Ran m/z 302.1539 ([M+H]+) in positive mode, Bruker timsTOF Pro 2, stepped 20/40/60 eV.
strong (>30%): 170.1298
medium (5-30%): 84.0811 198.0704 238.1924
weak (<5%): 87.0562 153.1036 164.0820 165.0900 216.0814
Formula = C13H23N3O3S
Smiles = CC1(CS(=O)(=O)N2CCCC(N3CCNC3=O)C2)CC1
